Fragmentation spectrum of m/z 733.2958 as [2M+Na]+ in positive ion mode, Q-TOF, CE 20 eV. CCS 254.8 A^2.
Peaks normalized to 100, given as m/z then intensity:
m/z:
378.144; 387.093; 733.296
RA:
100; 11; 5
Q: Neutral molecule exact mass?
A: 355.1532
Q: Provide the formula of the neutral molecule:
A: C19H21N3O4
